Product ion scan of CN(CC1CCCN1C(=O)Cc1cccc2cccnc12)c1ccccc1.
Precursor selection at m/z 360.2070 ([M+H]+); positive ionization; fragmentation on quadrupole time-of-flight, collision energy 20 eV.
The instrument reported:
+++ (>30%)	170.0608
++ (5-30%)	360.2072; 253.1341; 191.1549
+ (<5%)	142.0661
Ion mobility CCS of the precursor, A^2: 184.6
